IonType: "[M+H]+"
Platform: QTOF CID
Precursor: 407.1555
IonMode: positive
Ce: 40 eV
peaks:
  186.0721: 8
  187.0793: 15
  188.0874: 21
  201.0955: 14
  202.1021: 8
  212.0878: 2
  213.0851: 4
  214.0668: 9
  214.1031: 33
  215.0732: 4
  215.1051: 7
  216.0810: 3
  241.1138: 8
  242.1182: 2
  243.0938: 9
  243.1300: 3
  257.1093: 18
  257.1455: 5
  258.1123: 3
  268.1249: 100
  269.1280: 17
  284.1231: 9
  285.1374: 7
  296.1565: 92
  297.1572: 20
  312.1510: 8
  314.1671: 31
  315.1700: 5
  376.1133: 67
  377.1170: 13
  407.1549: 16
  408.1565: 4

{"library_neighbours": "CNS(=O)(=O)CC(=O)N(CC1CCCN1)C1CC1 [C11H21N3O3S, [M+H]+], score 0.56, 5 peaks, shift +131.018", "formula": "C19H23FN4O3S", "fragments": "376.1133 C18H19FN3O3S+; 314.1671 C18H21FN3O+; 296.1565 C18H19FN3+; 268.1249 C16H15FN3+; 257.1093 C15H14FN2O+; 243.0938 C14H12FN2O+; 214.0668 C13H9FNO+; 188.0874 C12H11FN+", "neutral_losses": "CH5N (methylamine) to 376.1133", "smiles": "CNS(=O)(=O)NC1CCN(C(=O)c2cc(C3CC3)nc3ccc(F)cc23)CC1"}
